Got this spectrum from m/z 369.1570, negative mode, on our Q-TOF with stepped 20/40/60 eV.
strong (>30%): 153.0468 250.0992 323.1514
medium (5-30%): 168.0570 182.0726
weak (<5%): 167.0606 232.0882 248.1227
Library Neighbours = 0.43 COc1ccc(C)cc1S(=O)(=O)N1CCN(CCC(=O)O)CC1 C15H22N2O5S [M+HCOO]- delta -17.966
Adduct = [M+HCOO]-
Formula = C18H20N4O2
Fragments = 323.1514 C18H19N4O2-, 250.0992 C15H12N3O-, 182.0726 C11H8N3-, 168.0570 C10H6N3-, 153.0468 C10H5N2-
Rdbe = 11
Smiles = CNC(=O)CC1(O)CCCN(c2c(C#N)cnc3ccccc23)C1
